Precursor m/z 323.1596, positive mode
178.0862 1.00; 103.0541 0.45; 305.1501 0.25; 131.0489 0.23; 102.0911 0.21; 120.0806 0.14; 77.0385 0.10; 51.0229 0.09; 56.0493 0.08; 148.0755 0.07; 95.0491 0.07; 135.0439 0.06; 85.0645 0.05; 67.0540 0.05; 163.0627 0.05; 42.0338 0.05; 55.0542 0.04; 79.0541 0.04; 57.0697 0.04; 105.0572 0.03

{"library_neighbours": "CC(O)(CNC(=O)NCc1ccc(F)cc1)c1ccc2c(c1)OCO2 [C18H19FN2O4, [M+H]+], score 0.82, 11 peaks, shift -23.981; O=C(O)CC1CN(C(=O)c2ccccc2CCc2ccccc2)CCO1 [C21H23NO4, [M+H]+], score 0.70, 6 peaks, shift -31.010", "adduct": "[M+H]+", "formula": "C16H22N2O5", "fragments": "305.1501 C16H21N2O4+, 178.0862 C10H12NO2+, 131.0489 C9H7O+, 120.0806 C8H10N+, 103.0541 C8H7+, 102.0911 C5H12NO+, 77.0385 C6H5+, 51.0229 C4H3+", "diagnostic_ions": "77.0385 = phenyl", "groups": "alcohol, urea, benzene ring", "smiles": "CC(O)(CNC(=O)NC1CCOCC1)c1ccc2c(c1)OCO2", "instrument": "Orbitrap ID-X, MSn scans merged into one pseudo-MS2", "collision_energy": "merged NCE 20/30/40/60"}
